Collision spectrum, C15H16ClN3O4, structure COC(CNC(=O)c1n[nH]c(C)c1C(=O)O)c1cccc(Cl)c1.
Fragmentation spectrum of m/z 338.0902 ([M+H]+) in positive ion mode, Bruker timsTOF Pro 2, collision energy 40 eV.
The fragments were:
{(102.0469,20)|(134.0354,15)|(137.0157,49)|(153.0298,38)|(154.0423,11)|(203.0371,9)|(214.0422,16)|(243.0324,33)|(252.0774,15)|(261.0430,23)|(270.0435,100)|(288.0539,20)}
CCS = 174.4
